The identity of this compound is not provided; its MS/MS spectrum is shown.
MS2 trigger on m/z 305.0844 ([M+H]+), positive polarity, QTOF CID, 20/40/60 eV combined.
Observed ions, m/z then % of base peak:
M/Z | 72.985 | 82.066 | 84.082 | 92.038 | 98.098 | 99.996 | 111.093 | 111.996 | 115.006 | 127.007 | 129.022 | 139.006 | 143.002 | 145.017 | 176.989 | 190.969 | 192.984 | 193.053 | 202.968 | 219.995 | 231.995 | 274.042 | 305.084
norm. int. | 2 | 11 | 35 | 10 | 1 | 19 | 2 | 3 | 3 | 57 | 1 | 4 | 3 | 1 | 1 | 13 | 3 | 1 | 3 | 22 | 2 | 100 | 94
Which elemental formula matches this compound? C11H17ClN4O2S
Write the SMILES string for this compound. C1(NC)CCCN(S(=O)(=O)c2cc(Cl)cnc2N)C1
Name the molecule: 5-chloro-3-{[3-(methylamino)piperidin-1-yl]sulfonyl}pyridin-2-amine
